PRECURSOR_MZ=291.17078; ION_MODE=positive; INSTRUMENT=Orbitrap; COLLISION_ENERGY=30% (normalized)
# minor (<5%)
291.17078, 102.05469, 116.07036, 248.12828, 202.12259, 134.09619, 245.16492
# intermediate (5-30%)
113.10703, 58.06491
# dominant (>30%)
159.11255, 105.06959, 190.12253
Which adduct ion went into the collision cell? [M+H]+. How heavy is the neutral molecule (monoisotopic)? 290.1630. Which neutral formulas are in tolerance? C16H22N2O3 (+1.6 ppm), C14H27O4P (-4.1 ppm), C15H27ClO3 (-4.7 ppm); 7 CHNOPSFCl formulas within 5 ppm. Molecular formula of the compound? C16H22N2O3. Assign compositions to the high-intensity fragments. 190.12253 C12H16NO+; 159.11255 C7H15N2O2+; 113.10703 C6H13N2+; 105.06959 C8H9+; 58.06491 C3H8N+. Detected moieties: carboxylic acid; amide; tertiary amine; benzene ring. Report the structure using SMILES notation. CC(C(=O)N1CCCN(CC(=O)O)CC1)c1ccccc1.
